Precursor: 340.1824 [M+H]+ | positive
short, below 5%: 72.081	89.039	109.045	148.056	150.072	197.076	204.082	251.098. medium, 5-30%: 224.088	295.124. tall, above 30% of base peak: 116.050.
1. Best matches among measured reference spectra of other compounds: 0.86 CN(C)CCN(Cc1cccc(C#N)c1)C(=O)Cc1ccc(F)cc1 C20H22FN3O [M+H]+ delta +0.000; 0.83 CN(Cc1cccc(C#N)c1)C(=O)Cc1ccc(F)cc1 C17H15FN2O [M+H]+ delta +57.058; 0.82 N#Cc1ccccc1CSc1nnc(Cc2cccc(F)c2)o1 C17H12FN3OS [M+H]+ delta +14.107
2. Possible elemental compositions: C20H22FN3O (+1.3 ppm), C12H23F6N3O (+1.7 ppm), C15H22F5N3 (+5.1 ppm); 31 CHNOPSFCl formulas within 10 ppm
3. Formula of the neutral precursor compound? C20H22FN3O
4. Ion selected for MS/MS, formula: C20H23FN3O+
5. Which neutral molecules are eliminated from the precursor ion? C2H7N (dimethylamine or ethylamine) to 295.124
6. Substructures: amide; tertiary amine; nitrile; benzene ring; aryl fluoride
7. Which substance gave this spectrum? N-[(3-cyanophenyl)methyl]-N-[2-(dimethylamino)ethyl]-2-(3-fluorophenyl)acetamide
8. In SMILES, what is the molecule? CN(C)CCN(Cc1cccc(C#N)c1)C(=O)Cc1cccc(F)c1
9. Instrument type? Bruker timsTOF Pro 2
10. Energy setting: 40 eV
11. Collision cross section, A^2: 179.2
